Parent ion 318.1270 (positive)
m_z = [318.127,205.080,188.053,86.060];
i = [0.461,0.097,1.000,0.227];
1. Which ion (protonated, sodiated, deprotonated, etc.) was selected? [M+H]+
2. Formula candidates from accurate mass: C16H19N3O2S (-0.2 ppm), C15H21ClFNO3 (+1.0 ppm), C8H21ClFN7OS (-1.1 ppm), C11H22F3N3S2 (-3.2 ppm), C9H22ClFN5O2P (+4.3 ppm); 24 CHNOPSFCl formulas within 5 ppm
3. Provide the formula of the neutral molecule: C16H19N3O2S
4. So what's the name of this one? (2S,4R)-4-hydroxy-N-(4-(4-methylthiazol-5-yl)benzyl)pyrrolidine-2-carboxamide
5. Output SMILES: Cc1ncsc1-c1ccc(CNC(=O)C2CC(O)CN2)cc1
6. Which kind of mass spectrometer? Orbitrap ID-X
7. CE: NCE 20
